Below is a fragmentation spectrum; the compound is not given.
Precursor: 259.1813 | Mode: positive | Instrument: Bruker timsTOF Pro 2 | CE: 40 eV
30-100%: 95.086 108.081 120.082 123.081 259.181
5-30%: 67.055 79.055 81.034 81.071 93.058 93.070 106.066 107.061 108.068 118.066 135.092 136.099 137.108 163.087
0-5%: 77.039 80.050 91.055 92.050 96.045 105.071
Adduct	[M+H]+
Formula	C16H22N2O
Smiles	CCc1cnccc1CNC(=O)C1C2CCCCC21
